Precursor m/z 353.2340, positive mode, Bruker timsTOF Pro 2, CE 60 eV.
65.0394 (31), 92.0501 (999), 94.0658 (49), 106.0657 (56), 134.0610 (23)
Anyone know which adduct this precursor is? [M+H]+. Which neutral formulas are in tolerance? C13H30ClFN8 (+0.4 ppm), C21H28N4O (+1.2 ppm), C21H36S2 (+2.5 ppm); 27 CHNOPSFCl formulas within 10 ppm. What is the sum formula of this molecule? C21H28N4O. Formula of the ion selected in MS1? C21H29N4O+. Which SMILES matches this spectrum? c1cncc(CN2CCC(NC3CCCOC3c3ccncc3)CC2)c1.
